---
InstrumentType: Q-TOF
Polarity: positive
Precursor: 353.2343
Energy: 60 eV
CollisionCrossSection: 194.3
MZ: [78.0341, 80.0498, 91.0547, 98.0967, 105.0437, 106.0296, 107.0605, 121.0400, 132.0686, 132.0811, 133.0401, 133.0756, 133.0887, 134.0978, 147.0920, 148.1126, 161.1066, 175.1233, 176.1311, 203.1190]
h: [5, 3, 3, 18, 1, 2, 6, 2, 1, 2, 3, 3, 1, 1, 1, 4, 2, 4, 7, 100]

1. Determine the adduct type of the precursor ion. [M+H]+
2. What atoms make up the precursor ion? C21H29N4O+
3. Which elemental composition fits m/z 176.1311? C11H16N2+
4. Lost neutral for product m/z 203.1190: C9H14N2
5. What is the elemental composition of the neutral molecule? C21H28N4O
6. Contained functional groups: amide; secondary amine; aniline nitrogen; benzene ring; pyridine; piperidine
7. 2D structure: CNCc1ccc(CNC(=O)c2ccc(N3CCC(C)CC3)nc2)cc1
8. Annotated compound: N-({4-[(methylamino)methyl]phenyl}methyl)-6-(4-methylpiperidin-1-yl)pyridine-3-carboxamide
